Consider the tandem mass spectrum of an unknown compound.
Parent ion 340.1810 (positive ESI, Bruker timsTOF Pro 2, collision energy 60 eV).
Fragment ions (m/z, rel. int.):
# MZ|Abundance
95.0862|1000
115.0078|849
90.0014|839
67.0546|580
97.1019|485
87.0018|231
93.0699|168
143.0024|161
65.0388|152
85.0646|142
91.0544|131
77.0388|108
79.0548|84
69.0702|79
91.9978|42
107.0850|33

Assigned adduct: [M+H]+. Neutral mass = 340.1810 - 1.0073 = 339.1737 Da.
Filtering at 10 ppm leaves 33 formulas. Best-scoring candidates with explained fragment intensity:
C12H26FN5O3S -0.9 ppm, 92%
C13H30N3O3PS -2.4 ppm, 94%
C15H25N5O2S +2.4 ppm, 99%
C10H23F2N9S -8.2 ppm, 100%
C13H24F3N5S +9.6 ppm, 100%
Fragment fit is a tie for C15H25N5O2S and C10H23F2N9S. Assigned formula C15H25N5O2S (+2.4 ppm, RDBE 6).
Product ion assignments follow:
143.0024 C3H3N4OS+, loss of C12H23NO
115.0078 C2H3N4S+, loss of C13H23NO2
97.1019 C7H13+, loss of C8H13N5O2S
95.0862 C7H11+, loss of C8H15N5O2S
93.0699 C7H9+, loss of C8H17N5O2S
90.0014 C2H4NOS+, loss of C13H22N4O
67.0546 C5H7+, loss of C10H19N5O2S
Which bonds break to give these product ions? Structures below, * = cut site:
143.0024 *C(=O)CSc1nnnn1*
115.0078 *CSc1nnnn1*
97.1019 *C1CCC(C)CC1
95.0862 *C1CCC(C)CC1
Our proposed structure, C(Sc1nnnn1C1CCOCC1)C(=O)NC1CCC(C)CC1, matches the formula C15H25N5O2S.
